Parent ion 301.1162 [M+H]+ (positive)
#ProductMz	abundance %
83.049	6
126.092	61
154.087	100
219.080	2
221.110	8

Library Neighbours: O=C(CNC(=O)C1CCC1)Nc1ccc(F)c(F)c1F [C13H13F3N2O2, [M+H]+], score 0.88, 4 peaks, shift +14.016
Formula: C14H15F3N2O2
Precursor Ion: C14H16F3N2O2+
Fragments: 154.087 C8H12NO2+; 126.092 C7H12NO+; 83.049 C5H7O+
Smiles: C1CC(C(=O)N(C)CC(=O)Nc2ccc(F)c(F)c2F)C1
Instrument: Bruker timsTOF Pro 2
Collision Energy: 20 eV
Ccs: 164.9
